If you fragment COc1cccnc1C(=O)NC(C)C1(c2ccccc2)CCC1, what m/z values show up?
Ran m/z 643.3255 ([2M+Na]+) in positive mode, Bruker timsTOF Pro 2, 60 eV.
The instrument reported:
strong (>30%): 333.1580 [C19H22N2NaO2+]
medium (5-30%): 305.1267 [C17H18N2NaO2+]
weak (<5%): 187.0485 [C8H8N2NaO2+]
